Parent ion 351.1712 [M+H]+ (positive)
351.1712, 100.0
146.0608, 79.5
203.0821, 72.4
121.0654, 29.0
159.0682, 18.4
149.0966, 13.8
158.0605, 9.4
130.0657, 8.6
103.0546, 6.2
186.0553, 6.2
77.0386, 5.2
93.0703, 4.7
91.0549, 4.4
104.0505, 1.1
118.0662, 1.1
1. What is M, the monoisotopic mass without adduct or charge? 350.1630
2. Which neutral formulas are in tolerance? C9H25F2N6O4P (-1.1 ppm), C21H22N2O3 (+2.5 ppm), C13H23F5N2O3 (+3.0 ppm), C16H31ClN2S2 (+6.3 ppm); 55 CHNOPSFCl formulas within 10 ppm
3. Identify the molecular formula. C21H22N2O3
4. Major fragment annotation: 203.0821 C11H11N2O2+, 159.0682 C10H9NO+, 158.0605 C10H8NO+, 149.0966 C10H13O+, 146.0608 C9H8NO+, 130.0657 C9H8N+, 121.0654 C8H9O+, 103.0546 C8H7+
5. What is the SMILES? c1cccc2c1c(=O)ccn2CC(=O)NC(C)c1ccc(OCC)cc1
6. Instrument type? Bruker timsTOF Pro 2
7. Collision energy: stepped 20/40/60 eV
8. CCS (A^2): 188.9
